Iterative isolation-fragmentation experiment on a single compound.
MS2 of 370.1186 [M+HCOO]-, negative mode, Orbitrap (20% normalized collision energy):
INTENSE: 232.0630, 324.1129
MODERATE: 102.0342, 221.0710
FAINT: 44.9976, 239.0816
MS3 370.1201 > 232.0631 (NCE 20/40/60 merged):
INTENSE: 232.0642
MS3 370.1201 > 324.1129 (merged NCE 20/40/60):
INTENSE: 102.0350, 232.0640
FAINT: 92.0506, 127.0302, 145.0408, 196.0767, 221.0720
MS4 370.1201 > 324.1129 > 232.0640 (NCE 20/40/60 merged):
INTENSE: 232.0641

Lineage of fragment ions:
C22H16N3O3- -(C7H8NO2)-> C15H8N2O-
C22H16N3O3- -(CH2O2)-> C21H14N3O- -(C6H6N)-> C15H8N2O-
{"formula": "C21H15N3O", "smiles": "c1(C#N)ccc(C=Nc2ccccc2C(=O)Nc2ccccc2)cc1"}
